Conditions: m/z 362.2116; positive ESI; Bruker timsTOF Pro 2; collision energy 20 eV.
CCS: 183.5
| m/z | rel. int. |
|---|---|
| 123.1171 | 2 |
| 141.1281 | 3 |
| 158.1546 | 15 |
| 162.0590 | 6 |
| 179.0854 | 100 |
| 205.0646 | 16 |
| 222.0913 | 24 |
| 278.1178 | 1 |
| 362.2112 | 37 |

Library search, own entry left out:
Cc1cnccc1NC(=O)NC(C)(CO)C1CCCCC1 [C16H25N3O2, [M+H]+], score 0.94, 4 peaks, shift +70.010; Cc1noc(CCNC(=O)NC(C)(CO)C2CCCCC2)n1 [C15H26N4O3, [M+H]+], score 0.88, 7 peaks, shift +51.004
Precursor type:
[M+H]+
Neutral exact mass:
361.2035
What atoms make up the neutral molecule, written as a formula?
C16H31N3O4S
Precursor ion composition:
C16H32N3O4S+
Enter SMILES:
CC(C)CC1CC(NC(=O)NCC2CCN(S(C)(=O)=O)C2)CCO1
